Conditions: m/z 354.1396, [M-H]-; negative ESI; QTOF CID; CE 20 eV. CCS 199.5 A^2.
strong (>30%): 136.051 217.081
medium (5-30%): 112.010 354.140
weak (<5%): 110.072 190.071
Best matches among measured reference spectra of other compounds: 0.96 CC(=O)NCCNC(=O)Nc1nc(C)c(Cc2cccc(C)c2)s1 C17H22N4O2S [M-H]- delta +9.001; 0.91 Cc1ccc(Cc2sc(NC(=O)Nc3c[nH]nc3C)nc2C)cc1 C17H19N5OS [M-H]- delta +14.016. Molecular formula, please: C18H21N5OS. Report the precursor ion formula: C18H20N5OS-. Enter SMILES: Cc1ccc(Cc2sc(NC(=O)Nc3c(C)n[nH]c3C)nc2C)cc1.
